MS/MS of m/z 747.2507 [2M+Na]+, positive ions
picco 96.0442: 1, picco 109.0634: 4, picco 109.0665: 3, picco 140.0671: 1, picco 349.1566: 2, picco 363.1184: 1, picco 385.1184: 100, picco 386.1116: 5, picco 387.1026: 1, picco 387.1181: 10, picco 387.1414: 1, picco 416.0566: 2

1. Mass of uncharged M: 362.1300
2. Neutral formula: C18H22N2O4S
3. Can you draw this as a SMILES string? C1CCC(c2nc(C(=O)NC(C)c3ccc(S(C)(=O)=O)cc3)co2)C1
4. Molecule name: 2-cyclopentyl-N-[1-(4-methanesulfonylphenyl)ethyl]-1,3-oxazole-4-carboxamide
5. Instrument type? Bruker timsTOF Pro 2
6. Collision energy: 60 eV
7. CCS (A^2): 255.2
